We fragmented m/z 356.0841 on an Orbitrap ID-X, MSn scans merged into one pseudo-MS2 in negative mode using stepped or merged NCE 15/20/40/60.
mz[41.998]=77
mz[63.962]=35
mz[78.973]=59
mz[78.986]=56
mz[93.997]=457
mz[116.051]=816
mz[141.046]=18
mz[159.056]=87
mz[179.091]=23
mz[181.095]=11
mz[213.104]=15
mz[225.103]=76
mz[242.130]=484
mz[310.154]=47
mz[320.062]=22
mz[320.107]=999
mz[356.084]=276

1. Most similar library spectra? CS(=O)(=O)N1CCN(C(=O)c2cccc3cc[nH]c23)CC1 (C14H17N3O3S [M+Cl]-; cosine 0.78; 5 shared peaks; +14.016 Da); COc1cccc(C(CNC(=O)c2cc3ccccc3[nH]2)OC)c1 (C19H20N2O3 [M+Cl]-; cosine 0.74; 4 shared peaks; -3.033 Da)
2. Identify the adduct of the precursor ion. [M+Cl]-
3. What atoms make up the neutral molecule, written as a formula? C15H19N3O3S
4. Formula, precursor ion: C15H19ClN3O3S-
5. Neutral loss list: ClH (hydrogen chloride) to 320.107
6. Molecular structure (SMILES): O=S(C)(=O)N1CCCC(NC(=O)c2cc3ccccc3[nH]2)C1
